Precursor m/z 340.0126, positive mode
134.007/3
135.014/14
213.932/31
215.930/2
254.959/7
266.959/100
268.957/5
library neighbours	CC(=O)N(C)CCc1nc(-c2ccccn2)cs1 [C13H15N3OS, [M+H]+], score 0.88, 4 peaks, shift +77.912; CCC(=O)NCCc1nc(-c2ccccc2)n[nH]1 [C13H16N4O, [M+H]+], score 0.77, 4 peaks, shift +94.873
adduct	[M+H]+
neutral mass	339.0041
formula	C13H14BrN3OS
fragments	266.959 C10H8BrN2S+; 254.959 C9H8BrN2S+
smiles	CC(=O)N(C)CCc1nc(-c2ccc(Br)cn2)cs1
instrument	Bruker timsTOF Pro 2
collision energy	40 eV
